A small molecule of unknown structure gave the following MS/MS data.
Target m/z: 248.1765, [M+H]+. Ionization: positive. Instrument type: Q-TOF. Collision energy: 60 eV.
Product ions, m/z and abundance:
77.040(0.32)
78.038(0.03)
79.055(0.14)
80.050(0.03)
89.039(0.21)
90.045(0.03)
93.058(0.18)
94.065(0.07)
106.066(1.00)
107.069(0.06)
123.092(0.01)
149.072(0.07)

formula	C14H21N3O
smiles	NC(=O)NCc1ccc(NC2CCCCC2)cc1
